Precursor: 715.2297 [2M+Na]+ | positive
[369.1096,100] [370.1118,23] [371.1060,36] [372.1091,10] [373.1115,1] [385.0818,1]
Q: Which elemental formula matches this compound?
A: C17H19ClN4O2
Q: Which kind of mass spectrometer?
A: Bruker timsTOF Pro 2
Q: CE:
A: stepped 20/40/60 eV
Q: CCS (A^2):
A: 251.2
